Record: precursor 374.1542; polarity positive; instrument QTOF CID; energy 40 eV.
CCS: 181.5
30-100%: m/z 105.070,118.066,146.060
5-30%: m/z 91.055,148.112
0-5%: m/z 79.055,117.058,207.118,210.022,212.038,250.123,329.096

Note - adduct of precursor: [M+H]+
Which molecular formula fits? C19H23N3O3S
Which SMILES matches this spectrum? CN(C)Cc1ccccc1CNS(=O)(=O)c1ccc2c(c1)C(=O)NCC2
